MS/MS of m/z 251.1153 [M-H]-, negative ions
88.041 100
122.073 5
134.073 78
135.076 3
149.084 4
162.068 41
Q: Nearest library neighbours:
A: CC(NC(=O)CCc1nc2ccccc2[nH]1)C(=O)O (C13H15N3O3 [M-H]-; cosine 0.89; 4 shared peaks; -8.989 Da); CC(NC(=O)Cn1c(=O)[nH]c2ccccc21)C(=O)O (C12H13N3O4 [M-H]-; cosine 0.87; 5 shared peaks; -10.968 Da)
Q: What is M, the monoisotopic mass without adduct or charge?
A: 252.1222
Q: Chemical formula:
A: C11H16N4O3
Q: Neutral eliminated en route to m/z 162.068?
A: C3H7NO2
Q: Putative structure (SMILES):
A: CN(CC(=O)O)C(=O)Cc1nc(C2CC2)nn1C
Q: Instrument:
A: Bruker timsTOF Pro 2
Q: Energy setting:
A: 40 eV
Q: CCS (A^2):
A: 162.6
